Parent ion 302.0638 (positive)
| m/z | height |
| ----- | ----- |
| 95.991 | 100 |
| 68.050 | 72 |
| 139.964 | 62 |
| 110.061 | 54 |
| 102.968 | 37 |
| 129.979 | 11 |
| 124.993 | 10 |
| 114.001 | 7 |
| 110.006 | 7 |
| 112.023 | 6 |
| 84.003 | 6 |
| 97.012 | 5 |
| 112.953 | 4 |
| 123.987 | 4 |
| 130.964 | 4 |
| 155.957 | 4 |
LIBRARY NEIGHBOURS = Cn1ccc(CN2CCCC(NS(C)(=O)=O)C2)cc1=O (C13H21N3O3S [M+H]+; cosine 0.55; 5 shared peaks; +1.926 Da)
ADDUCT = [M+H]+
CANDIDATE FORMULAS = C10H11F4NO5 (-2.7 ppm), C11H15N3O3S2 (+3.5 ppm), C16H9F2NO3 (+4.9 ppm); 50 CHNOPSFCl formulas within 10 ppm
FORMULA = C11H15N3O3S2
PRECURSOR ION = C11H16N3O3S2+
NAME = 3-({[(3,5-dimethyl-1,2-oxazol-4-yl)methyl]amino}methyl)thiophene-2-sulfonamide
SMILES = Cc1noc(C)c1CNCc1ccsc1S(N)(=O)=O
INSTRUMENT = Bruker timsTOF Pro 2
COLLISION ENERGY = 60 eV
CCS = 166.2
